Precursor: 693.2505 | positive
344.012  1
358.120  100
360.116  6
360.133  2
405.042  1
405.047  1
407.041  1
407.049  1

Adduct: [2M+Na]+
Formula: C16H21N3O3S
Instrument: Bruker timsTOF Pro 2
Collision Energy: 40 eV
Ccs: 242.6
